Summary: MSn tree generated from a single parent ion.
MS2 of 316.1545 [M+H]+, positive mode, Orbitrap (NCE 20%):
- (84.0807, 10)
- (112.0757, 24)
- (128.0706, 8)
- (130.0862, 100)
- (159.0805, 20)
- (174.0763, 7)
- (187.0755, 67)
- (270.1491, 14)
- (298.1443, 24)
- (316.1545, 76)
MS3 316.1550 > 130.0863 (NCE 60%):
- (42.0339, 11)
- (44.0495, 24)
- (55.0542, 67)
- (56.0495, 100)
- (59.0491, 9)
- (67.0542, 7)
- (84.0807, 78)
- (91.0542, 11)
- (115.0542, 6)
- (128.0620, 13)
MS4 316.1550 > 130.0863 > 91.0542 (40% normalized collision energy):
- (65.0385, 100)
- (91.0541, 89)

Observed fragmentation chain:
C18H22NO4+ -(C12H10O2)-> C6H12NO2+
FORMULA	C18H21NO4
SMILES	Cc1ccc2c(CC(=O)N3CCCC(C(=O)O)C3)coc2c1C
